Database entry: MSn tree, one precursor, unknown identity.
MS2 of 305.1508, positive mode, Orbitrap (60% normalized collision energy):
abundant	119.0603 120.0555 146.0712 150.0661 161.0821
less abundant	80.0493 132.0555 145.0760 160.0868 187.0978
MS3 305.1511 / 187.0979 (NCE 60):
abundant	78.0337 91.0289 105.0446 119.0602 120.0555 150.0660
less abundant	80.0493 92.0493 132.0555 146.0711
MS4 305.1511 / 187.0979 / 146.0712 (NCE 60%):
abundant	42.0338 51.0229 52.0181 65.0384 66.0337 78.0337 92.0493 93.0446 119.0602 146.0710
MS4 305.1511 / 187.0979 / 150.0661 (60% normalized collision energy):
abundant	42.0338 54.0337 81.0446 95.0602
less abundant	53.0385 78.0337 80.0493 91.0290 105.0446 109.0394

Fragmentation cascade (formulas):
C17H17N6+, minus C7H6N2 gives C10H11N4+, minus C2H3N gives C8H8N3+
1. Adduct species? [M+H]+
2. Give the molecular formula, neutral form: C17H16N6
3. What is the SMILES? Cc1cc2c(N3CC(n4cnc5ccccc54)C3)nccn2n1
